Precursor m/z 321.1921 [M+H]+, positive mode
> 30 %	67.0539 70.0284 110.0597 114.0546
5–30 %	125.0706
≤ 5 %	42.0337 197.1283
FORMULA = C16H24N4O3
FRAGMENTS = 114.0546 C5H8NO2+, 70.0284 C3H4NO+, 67.0539 C5H7+
RDBE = 7
GROUPS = urea; piperidine; morpholine; pyrimidine
SMILES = N1(C(=O)N2CCOCC2)CCC(Oc2ncc(CC)cn2)CC1
INSTRUMENT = Orbitrap ID-X
COLLISION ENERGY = NCE 60
